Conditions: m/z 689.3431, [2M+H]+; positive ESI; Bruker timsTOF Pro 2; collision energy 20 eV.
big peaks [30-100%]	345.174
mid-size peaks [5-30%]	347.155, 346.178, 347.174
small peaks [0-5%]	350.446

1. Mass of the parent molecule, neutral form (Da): 344.1671
2. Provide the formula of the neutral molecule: C18H24N4OS
3. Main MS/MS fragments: 345.174 C18H25N4OS+
